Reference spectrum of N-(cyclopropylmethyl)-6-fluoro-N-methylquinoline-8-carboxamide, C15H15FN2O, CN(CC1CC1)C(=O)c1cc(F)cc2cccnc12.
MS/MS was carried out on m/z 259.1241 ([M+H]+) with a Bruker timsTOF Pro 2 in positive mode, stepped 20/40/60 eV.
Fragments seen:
mz=174.0357 int=100 (C10H5FNO+) / mz=146.0407 int=65 (C9H5FN+) / mz=205.0779 int=42 (C11H10FN2O+) / mz=187.0673 int=35 (C11H8FN2+) / mz=126.0343 int=30 (C9H4N+) / mz=259.1246 int=16 (C15H16FN2O+) / mz=160.0564 int=16 / mz=119.0296 int=8 / mz=99.0232 int=8 / mz=154.0405 int=8 / mz=100.0183 int=4 / mz=133.0453 int=2
